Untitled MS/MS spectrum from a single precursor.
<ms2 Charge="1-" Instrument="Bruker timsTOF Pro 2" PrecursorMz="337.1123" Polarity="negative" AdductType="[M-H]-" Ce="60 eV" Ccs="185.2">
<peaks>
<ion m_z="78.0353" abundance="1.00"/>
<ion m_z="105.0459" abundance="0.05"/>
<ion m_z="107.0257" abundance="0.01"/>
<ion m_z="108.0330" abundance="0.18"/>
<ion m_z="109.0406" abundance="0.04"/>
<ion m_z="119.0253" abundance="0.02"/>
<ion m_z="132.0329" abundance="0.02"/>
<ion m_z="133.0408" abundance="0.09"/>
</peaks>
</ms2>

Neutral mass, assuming [M-H]-: 337.1123 + 1.0073 = 338.1196 Da.
Tolerance 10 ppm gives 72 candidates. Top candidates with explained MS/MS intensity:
C10H14N10O4 -1.1 ppm, 100%
C15H16F2N4O3 +1.6 ppm, 100%
C18H18N4OS -1.6 ppm, 100%
Fragments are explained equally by C15H16F2N4O3 and C10H14N10O4; identified formula C15H16F2N4O3 (+1.6 ppm, RDBE 9).
Annotated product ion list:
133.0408 C7H5N2O-, loss of C8H10F2N2O2
109.0406 C5H5N2O-, loss of C10H10F2N2O2
108.0330 C5H4N2O-, loss of C10H11F2N2O2
105.0459 C6H5N2-, loss of C9H10F2N2O3
78.0353 C5H4N-, loss of C10H11F2N3O3
Bond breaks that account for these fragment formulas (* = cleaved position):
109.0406 *Nc1cccnc1O*
108.0330 *Nc1cccnc1O*
78.0353 *c1cccnc1*
Identified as N(C(=O)Nc1cccnc1OCC(F)F)c1c(C)noc1C1CC1 (molecular formula C15H16F2N4O3).
